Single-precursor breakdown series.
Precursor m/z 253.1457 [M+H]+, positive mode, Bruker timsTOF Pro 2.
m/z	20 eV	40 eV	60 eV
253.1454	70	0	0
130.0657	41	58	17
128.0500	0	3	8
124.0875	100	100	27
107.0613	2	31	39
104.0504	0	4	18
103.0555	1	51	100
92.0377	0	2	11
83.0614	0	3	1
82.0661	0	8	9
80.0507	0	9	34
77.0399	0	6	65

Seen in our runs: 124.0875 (C6H10N3+) tops the low-energy scan, 103.0555 (C8H7+) tops the high-energy scan.
{"fragments": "130.0657 C9H8N+, 124.0875 C6H10N3+, 107.0613 C6H7N2+, 104.0504 C7H6N+, 103.0555 C8H7+, 92.0377 C5H4N2+, 77.0399 C6H5+", "formula": "C15H16N4", "smiles": "c1cc(C(C)Nc2ncc(C)c(C)n2)ccc1C#N"}
